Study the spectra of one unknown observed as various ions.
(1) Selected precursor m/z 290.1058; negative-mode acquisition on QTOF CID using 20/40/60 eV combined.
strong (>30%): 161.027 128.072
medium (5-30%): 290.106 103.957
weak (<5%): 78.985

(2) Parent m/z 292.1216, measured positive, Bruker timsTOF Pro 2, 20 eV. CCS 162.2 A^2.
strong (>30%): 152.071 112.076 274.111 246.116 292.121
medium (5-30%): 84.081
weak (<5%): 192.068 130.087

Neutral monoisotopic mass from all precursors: 291.1131 from 290.1058 as [M-H]-; 291.1143 from 292.1216 as [M+H]+.
Which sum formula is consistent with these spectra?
C12H21NO5S
MS2 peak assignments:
from the [M+H]+ precursor, 274.111 C12H20NO4S+, 246.116 C11H20NO3S+, 152.071 C8H10NO2+, 112.076 C6H10NO+, 84.081 C5H10N+
Enter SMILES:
C1C(C(=O)O)CCCN1C(=O)CS(=O)(=O)CC(C)C
